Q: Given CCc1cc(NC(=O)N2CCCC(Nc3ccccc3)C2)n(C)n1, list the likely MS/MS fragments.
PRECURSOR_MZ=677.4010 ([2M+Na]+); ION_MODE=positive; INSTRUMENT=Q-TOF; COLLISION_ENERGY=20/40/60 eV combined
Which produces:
350.196/1.00 "C18H25N5NaO+"
281.135/0.02
255.068/0.03
207.114/0.05
199.120/0.09 "C11H16N2Na+"
174.064/0.03 "C7H9N3NaO+"
